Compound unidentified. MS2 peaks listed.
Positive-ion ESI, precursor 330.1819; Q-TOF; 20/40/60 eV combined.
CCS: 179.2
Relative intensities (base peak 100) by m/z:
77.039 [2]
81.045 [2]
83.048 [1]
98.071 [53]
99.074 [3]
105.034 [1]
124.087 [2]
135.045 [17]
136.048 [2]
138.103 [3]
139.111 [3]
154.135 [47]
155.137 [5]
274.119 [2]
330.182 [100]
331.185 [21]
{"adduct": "[M+H]+", "formula": "C18H23N3O3", "groups": "amide; benzene ring; pyrazole", "smiles": "Cn1nc(C(C)(C)C)cc1NC(=O)CCc1ccc2c(c1)OCO2"}
